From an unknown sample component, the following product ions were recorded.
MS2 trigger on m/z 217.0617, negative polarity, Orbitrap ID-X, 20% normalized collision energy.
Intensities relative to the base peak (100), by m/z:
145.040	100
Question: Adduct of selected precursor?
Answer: [M-H]-
Question: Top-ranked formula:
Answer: C11H10N2O3
Question: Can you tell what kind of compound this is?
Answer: Organoheterocyclic compounds / Diazanaphthalenes
Question: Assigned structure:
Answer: O=C(O)CCn1cnc2ccccc2c1=O
